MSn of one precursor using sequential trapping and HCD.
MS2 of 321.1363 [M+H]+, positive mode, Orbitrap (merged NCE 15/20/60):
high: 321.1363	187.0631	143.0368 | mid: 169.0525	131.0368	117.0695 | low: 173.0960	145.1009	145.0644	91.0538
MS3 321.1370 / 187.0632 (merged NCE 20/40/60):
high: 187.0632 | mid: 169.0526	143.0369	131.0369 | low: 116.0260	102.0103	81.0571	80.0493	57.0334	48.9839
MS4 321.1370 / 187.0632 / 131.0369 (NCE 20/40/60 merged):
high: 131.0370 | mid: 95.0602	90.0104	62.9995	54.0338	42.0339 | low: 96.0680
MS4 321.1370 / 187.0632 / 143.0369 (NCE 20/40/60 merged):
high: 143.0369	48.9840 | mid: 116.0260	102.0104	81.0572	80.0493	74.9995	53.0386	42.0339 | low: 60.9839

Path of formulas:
C17H22ClN2O2+, minus C9H10O gives C8H12ClN2O+, minus C3H4O gives C5H8ClN2+
C17H22ClN2O2+, minus C9H10O gives C8H12ClN2O+, minus C2H4O gives C6H8ClN2+
So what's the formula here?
C17H21ClN2O2
Structure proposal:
Cc1nn(CC(O)COc2ccc3c(c2)CCC3)c(C)c1Cl
